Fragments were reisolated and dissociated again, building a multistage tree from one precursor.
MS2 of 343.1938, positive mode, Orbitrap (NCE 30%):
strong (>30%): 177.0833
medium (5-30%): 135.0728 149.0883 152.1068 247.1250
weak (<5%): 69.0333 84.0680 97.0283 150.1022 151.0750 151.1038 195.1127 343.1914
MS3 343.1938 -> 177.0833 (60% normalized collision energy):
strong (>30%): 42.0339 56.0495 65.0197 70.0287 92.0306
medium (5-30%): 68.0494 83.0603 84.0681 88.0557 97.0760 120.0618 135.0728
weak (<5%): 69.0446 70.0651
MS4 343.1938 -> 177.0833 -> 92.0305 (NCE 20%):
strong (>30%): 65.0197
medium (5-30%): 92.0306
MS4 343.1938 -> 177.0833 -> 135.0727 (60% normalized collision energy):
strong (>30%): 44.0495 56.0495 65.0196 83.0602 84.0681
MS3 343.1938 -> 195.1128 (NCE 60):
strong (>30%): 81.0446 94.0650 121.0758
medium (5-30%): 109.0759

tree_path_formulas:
C16H25F2N4O2+ -(C9H14N2O)-> C7H11F2N2O+ -(C4H7NO)-> C3H4F2N+
C16H25F2N4O2+ -(C9H14N2O)-> C7H11F2N2O+ -(C2H2O)-> C5H9F2N2+
C16H25F2N4O2+ -(C6H10F2N2)-> C10H15N2O2+
Adduct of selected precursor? [M+H]+
State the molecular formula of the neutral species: C16H24F2N4O2
Structure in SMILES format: CCn1nccc1C1OCCC1C(=O)N1CCN(CC(F)F)CC1
